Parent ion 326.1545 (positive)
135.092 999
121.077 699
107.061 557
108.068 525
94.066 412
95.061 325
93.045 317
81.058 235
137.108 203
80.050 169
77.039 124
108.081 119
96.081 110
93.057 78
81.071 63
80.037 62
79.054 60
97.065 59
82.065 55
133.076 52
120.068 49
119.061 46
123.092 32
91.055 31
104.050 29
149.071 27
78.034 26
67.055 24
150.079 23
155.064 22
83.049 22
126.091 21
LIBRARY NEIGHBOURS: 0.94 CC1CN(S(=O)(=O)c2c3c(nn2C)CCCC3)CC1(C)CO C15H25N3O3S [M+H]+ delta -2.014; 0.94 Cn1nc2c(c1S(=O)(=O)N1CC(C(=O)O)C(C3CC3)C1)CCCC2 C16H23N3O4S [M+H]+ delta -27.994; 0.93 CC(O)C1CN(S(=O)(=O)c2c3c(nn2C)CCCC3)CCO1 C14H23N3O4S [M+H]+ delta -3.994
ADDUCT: [M+H]+
NEUTRAL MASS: 325.1460
FORMULA: C15H23N3O3S
FRAGMENTS: 135.092 C8H11N2+; 121.077 C7H9N2+; 108.068 C6H8N2+; 107.061 C6H7N2+; 94.066 C6H8N+
SMILES: Cn1nc2c(c1S(=O)(=O)N1CC3COCC3(C)C1)CCCC2
INSTRUMENT: Bruker timsTOF Pro 2
COLLISION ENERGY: 60 eV
CCS: 169.8
